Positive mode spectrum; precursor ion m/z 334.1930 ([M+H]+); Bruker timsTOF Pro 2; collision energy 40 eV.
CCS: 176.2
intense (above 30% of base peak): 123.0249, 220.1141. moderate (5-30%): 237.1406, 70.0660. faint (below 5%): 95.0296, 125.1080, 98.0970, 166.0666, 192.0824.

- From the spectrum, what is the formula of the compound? C18H24FN3O2
- Please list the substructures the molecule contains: amide, secondary amine, benzene ring, piperidine, pyrrolidine, aryl fluoride
- SMILES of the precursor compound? O=C(NCC1CCCN(C(=O)c2ccc(F)cc2)C1)C1CCCN1
- Proper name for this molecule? N-{[1-(4-fluorobenzoyl)piperidin-3-yl]methyl}pyrrolidine-2-carboxamide
